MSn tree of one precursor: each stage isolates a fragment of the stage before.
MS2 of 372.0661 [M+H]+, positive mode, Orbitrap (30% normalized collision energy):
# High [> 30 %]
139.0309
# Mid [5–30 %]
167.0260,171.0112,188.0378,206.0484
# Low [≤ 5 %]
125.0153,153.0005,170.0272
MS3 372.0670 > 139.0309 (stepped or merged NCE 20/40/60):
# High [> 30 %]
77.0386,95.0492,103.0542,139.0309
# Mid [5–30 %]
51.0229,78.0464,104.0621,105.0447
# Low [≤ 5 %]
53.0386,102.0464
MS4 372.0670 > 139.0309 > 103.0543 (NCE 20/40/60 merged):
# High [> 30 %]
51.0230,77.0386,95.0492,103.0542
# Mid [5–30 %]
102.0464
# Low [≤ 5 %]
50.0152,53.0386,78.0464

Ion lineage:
C16H19ClNO5S+ -(C8H11NO5S)-> C8H8Cl+ -(ClH)-> C8H7+
1. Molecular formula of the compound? C16H18ClNO5S
2. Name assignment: 2-[3-(2-chlorophenyl)propanoyl]-5,5-dioxo-5lambda6-thia-2-azaspiro[3.4]octane-8-carboxylic acid
3. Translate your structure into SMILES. O=C(O)C1CCS(=O)(=O)C12CN(C(=O)CCc1ccccc1Cl)C2
